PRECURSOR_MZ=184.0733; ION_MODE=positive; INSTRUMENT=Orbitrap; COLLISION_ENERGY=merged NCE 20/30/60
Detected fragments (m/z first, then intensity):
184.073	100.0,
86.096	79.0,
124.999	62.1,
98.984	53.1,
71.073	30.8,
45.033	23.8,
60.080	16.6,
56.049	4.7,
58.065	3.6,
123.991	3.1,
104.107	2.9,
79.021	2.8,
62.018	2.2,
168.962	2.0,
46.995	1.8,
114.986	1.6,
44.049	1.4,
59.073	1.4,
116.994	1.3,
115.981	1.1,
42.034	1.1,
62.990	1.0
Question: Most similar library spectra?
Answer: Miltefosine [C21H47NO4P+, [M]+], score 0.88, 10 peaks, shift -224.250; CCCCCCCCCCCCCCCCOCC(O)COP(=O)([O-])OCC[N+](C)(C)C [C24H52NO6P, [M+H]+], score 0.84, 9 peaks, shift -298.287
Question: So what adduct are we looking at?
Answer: [M]+
Question: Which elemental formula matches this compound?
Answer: C5H15NO4P+
Question: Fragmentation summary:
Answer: 124.999 C2H6O4P+, 98.984 H4O4P+, 86.096 C5H12N+, 71.073 C4H9N+, 45.033 C2H5O+
Question: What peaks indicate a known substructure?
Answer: 104.107 = choline, 60.080 = protonated trimethylamine, 58.065 = dimethyliminium
Question: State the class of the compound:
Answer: Organonitrogen compounds
Question: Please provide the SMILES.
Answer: C[N+](C)(C)CCOP(=O)(O)O
Question: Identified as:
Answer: phosphocholine
Question: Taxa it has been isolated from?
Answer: Homo sapiens, Caenorhabditis elegans
